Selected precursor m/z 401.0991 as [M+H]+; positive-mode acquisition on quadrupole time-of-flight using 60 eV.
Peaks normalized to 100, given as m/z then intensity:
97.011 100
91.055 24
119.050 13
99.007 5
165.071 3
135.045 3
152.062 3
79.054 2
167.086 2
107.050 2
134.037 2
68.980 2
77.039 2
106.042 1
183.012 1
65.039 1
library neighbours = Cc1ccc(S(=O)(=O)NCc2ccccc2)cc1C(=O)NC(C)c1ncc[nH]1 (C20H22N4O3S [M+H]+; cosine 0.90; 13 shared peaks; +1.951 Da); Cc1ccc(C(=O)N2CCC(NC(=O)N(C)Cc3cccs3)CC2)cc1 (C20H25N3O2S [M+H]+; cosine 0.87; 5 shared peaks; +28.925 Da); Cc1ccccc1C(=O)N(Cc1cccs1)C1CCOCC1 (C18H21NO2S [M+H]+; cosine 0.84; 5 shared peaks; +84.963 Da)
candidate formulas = C9H18Cl2F4N8O (+0.4 ppm), C20H20N2O3S2 (+0.7 ppm), C14H22F2N2O5S2 (-5.0 ppm), C10H23F2N2O8PS (+9.4 ppm), C21H18F2N2S2 (+9.7 ppm); 214 CHNOPSFCl formulas within 10 ppm
formula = C20H20N2O3S2
fragments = 119.050 C8H7O+, 97.011 C5H5S+, 91.055 C7H7+
diagnostic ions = 91.055 = benzyl/tropylium
smiles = Cc1ccc(S(=O)(=O)NCc2ccccc2)cc1C(=O)NCc1cccs1
name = 5-(benzylsulfamoyl)-2-methyl-N-[(thiophen-2-yl)methyl]benzamide
